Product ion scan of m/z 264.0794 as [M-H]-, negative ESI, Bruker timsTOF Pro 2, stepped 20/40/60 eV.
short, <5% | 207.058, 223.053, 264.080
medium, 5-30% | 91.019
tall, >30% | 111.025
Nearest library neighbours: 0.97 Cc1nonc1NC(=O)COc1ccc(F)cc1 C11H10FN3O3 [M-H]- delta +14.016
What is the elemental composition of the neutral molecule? C12H12FN3O3
Major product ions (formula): 111.025 C6H4FO-; 91.019 C6H3O-
Identity: 2-(4-fluorophenoxy)-N-(4-methyl-1,2,5-oxadiazol-3-yl)propanamide
Please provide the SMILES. Cc1nonc1NC(=O)C(C)Oc1ccc(F)cc1
